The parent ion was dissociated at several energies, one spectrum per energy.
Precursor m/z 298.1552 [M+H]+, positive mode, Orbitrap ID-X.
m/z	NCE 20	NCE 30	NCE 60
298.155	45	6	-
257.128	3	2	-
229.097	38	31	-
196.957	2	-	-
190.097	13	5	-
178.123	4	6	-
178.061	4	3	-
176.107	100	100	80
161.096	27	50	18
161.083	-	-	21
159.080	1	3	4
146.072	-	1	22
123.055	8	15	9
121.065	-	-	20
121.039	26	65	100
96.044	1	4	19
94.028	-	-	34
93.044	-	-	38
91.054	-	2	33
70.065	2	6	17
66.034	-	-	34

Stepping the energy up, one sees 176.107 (C11H14NO+) lose its lead to 121.039 (C6H5N2O+).
1. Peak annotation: 190.097 C10H12N3O+, 176.107 C11H14NO+, 161.096 C11H13O+, 161.083 C10H11NO+, 146.072 C10H10O+, 123.055 C6H7N2O+, 121.065 C8H9O+, 121.039 C6H5N2O+
2. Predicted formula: C17H19N3O2
3. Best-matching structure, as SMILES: COc1ccc(C2CCCN2C(=O)c2cncnc2C)cc1
